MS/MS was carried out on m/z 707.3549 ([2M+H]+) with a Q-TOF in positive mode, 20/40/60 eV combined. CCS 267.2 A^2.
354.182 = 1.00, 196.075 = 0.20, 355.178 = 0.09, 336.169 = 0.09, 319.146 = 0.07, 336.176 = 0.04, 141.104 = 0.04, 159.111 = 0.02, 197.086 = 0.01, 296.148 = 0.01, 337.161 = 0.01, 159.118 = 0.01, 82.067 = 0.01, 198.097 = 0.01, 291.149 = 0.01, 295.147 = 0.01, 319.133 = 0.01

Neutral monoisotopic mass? 353.1739
Molecular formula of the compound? C20H23N3O3
Number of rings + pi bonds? 11
Identify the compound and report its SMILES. Cc1ccc(-c2cncc(C(=O)N3CCCC(O)(CC(N)=O)C3)c2)cc1
